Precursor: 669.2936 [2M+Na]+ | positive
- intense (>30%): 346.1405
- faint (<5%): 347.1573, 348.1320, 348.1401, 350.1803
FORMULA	C15H22ClN5O
FRAGMENTS	346.1405 C15H22ClN5NaO+
INSTRUMENT	Bruker timsTOF Pro 2
COLLISION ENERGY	20 eV
CCS	258.8
